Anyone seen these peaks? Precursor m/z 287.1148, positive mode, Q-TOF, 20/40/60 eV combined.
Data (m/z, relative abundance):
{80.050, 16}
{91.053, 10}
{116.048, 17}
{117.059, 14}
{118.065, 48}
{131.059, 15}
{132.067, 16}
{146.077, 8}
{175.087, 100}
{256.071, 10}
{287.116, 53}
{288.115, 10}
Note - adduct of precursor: [M+H]+. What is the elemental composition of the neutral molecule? C14H14N4O3. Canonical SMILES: c1(C2C(NC(=O)c3ccon3)CC(=O)N2C)cccnc1.
